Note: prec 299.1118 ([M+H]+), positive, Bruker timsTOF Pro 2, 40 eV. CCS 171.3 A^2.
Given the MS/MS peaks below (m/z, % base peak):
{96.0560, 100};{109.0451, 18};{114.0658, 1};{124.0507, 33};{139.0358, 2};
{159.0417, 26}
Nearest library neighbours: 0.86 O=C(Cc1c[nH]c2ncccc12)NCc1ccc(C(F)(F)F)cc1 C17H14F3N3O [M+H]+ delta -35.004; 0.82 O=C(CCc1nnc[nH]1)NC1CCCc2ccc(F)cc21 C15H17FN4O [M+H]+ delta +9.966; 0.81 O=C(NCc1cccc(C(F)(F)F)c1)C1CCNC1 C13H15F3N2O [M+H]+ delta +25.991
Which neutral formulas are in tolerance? C8H19FN6OS2 (-0.2 ppm), C13H13F3N4O (+1.3 ppm), C15H22O2S2 (-5.4 ppm), C7H15F5N4O3 (-6.4 ppm); 37 CHNOPSFCl formulas within 10 ppm
What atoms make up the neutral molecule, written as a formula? C13H13F3N4O
Assign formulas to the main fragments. 159.0417 C8H6F3+, 124.0507 C5H6N3O+, 96.0560 C4H6N3+
Putative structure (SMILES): Cc1n[nH]c(CC(=O)NC(c2ccccc2)C(F)(F)F)n1
Substance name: 2-(3-methyl-1H-1,2,4-triazol-5-yl)-N-(2,2,2-trifluoro-1-phenylethyl)acetamide
